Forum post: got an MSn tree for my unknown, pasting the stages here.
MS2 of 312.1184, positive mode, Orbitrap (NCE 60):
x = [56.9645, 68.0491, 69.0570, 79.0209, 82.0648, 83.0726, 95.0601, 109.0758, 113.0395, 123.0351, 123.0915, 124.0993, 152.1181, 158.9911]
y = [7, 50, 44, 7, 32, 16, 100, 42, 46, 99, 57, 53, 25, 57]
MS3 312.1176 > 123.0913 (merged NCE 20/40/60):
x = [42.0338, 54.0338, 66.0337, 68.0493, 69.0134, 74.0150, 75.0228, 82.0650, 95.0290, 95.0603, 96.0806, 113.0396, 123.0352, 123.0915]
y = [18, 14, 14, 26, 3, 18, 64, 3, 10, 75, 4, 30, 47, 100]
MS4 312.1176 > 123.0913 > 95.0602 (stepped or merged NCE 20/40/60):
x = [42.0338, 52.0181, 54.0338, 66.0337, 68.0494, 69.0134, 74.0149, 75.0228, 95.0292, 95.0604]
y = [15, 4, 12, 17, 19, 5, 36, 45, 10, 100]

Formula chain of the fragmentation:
C14H19FN3O2S+ -(C7H8FNO2S)-> C7H11N2+ -(C2H4)-> C5H7N2+
Adduct: [M+H]+
Formula: C14H18FN3O2S
Smiles: CCn1cc(CN(C)S(=O)(=O)c2ccc(F)cc2)c(C)n1
